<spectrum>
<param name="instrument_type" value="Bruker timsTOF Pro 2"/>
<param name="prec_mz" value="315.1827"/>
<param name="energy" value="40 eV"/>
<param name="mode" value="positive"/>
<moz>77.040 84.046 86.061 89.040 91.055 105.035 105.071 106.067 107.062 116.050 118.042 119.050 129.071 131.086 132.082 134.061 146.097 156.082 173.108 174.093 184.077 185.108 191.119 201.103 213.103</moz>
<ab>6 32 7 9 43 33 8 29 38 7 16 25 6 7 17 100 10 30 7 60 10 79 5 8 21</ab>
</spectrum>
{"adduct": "[M+H]+", "formula": "C17H22N4O2", "smiles": "Cc1cc(C)n(Cc2ccc(C(=O)NCCCC(N)=O)cc2)n1", "name": "4-({4-[(3,5-dimethyl-1H-pyrazol-1-yl)methyl]phenyl}formamido)butanamide"}
